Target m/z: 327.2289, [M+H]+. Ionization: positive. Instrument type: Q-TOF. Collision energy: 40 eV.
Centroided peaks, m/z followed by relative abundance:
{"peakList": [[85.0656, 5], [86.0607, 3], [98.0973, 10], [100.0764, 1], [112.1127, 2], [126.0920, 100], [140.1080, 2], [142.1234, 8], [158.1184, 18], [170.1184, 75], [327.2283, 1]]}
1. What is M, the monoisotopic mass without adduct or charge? 326.2206
2. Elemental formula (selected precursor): C17H31N2O4+
3. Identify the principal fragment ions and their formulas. 170.1184 C9H16NO2+, 158.1184 C8H16NO2+, 142.1234 C8H16NO+, 126.0920 C7H12NO+, 98.0973 C6H12N+
4. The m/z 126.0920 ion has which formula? C7H12NO+
5. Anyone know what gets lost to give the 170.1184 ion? C8H15NO2
6. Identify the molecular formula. C17H30N2O4
7. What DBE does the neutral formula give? 4
8. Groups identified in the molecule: ester, amide, tertiary amine, piperidine, morpholine
9. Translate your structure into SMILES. CC1CCCCN1C(=O)COC(=O)CCCCN1CCOCC1
